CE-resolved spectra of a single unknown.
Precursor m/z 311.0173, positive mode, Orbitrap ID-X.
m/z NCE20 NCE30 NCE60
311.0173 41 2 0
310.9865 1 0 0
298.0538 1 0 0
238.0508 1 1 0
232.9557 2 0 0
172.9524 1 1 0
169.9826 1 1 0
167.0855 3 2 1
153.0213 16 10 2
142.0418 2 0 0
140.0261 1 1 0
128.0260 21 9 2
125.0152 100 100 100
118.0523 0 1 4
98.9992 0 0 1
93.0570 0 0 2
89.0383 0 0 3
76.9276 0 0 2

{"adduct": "[M+H]+", "fragments": "128.0260 C6H7ClN+, 125.0152 C7H6Cl+", "formula": "C14H12Cl2N2S", "smiles": "Clc1cccc(CNC(=S)Nc2ccc(Cl)cc2)c1", "name": "N-(3-chlorobenzyl)-N'-(4-chlorophenyl)thiourea"}
